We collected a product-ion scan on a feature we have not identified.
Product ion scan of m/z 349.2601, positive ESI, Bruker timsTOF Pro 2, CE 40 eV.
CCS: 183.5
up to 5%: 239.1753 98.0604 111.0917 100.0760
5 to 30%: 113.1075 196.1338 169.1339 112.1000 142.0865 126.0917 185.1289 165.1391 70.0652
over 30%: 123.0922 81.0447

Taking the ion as [M+H]+, the neutral mass is 349.2601 - 1.0073 = 348.2528 Da.
Formula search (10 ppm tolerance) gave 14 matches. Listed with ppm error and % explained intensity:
C19H32N4O2 +0.9 ppm, 100%
C12H32N10S -1.1 ppm, 85%
C12H29FN10O +5.3 ppm, 88%
C17H31F3N4 +7.9 ppm, 77%
C15H28N10 +8.6 ppm, 77%
Going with C19H32N4O2 here - most fragments fit it, +0.9 ppm off, RDBE 6.
With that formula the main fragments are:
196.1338 C11H18NO2+, loss of C8H15N3
169.1339 C9H17N2O+, loss of C10H16N2O
123.0922 C7H11N2+, loss of C12H22N2O2
113.1075 C6H13N2+, loss of C13H20N2O2
81.0447 C4H5N2+, loss of C15H28N2O2
Annotated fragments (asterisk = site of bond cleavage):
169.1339 *CN1CCCN(C(=O)C(*)C)CC1
123.0922 *Cc1nccn1C(C)C
113.1075 *CN1CCCN(*)CC1
81.0447 *Cc1nccn1*
Our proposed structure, CC(OCC1CC1)C(=O)N1CCCN(Cc2nccn2C(C)C)CC1, matches the formula C19H32N4O2.
